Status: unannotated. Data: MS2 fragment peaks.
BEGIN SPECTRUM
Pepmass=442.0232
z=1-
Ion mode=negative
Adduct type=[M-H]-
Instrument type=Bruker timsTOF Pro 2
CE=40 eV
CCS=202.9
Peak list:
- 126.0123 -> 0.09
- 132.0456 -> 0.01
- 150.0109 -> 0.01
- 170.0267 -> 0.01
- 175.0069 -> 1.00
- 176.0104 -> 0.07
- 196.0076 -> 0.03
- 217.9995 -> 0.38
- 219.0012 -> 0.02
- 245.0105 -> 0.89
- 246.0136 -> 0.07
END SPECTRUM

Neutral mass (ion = [M-H]-): 442.0232 + 1.0073 = 443.0305 Da.
Accurate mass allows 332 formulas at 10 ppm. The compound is C18H13ClF3N3O3S (-3.0 ppm, 12 rings plus double bonds).
Fragment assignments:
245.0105 C10H5ClF3N2-, loss of C8H7NO3S
175.0069 C9H4ClN2-, loss of C9H8F3NO3S
Each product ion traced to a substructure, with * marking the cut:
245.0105 *c1cnn(-c2ccc(Cl)cc2)c1C(F)(F)F
175.0069 *c1cnn(-c2ccc(Cl)cc2)c1*
The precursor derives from 1-(4-chlorophenyl)-N-(4-methanesulfonylphenyl)-5-(trifluoromethyl)-1H-pyrazole-4-carboxamide (C18H13ClF3N3O3S), SMILES CS(=O)(=O)c1ccc(NC(=O)c2cnn(-c3ccc(Cl)cc3)c2C(F)(F)F)cc1.
